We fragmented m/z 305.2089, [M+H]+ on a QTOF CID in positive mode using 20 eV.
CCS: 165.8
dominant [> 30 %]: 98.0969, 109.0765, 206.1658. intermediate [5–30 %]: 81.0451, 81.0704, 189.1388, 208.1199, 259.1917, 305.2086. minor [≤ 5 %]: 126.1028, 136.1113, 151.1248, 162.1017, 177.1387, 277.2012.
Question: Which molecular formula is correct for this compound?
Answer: C15H24N6O
Question: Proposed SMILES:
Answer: CCn1nccc1CNC1CCCCC1n1cc(CO)nn1
Question: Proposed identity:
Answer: {1-[(1R,2S)-2-{[(1-ethyl-1H-pyrazol-5-yl)methyl]amino}cyclohexyl]-1H-1,2,3-triazol-4-yl}methanol
